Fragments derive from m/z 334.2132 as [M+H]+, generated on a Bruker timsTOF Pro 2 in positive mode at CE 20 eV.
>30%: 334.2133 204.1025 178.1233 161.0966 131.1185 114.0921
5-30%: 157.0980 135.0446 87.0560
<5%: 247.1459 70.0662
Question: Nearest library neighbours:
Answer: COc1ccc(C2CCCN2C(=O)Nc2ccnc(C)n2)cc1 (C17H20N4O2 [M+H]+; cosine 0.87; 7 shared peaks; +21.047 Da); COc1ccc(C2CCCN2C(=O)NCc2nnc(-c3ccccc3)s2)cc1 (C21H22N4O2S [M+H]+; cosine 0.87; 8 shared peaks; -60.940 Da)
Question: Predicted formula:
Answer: C18H27N3O3
Question: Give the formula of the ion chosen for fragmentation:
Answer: C18H28N3O3+
Question: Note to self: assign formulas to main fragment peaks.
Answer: 204.1025 C12H14NO2+; 178.1233 C11H16NO+; 161.0966 C11H13O+; 131.1185 C6H15N2O+; 114.0921 C6H12NO+
Question: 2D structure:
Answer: COc1ccc(C2CCCN2C(=O)NCCNC(=O)C(C)C)cc1
